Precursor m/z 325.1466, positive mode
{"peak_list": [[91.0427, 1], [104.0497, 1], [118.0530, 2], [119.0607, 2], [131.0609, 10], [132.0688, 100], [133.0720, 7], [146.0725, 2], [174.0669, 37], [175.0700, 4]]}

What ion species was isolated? [M+H]+. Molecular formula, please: C18H17FN4O. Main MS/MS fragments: 174.0669 C9H8N3O+, 132.0688 C8H8N2+, 131.0609 C8H7N2+. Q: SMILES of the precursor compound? O=C(NCc1ccn2ccnc2c1)N1CCc2cc(F)ccc2C1. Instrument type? Bruker timsTOF Pro 2. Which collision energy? 60 eV. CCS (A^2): 171.3.
